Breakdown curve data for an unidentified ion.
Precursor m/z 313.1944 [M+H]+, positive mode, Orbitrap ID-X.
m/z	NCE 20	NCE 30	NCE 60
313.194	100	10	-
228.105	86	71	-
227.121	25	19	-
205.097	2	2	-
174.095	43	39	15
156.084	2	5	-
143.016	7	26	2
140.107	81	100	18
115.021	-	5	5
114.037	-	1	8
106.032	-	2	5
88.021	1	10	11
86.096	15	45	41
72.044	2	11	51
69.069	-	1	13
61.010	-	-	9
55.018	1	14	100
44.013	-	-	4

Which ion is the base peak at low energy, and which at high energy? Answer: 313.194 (C16H29N2O2S+) and 55.018 (C3H3O+), respectively.
Annotate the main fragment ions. 228.105 C11H18NO2S+, 227.121 C11H19N2OS+, 174.095 C8H16NOS+, 143.016 C6H7O2S+, 140.107 C8H14NO+, 88.021 C3H6NS+, 86.096 C5H12N+, 72.044 C3H6NO+
Proposed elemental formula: C16H28N2O2S
Structure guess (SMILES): O=C(CCSCCC(=O)NC1CCCC1)NC1CCCC1
Compound: N-cyclopentyl-3-[3-(cyclopentylamino)-3-oxopropyl]sulfanylpropanamide
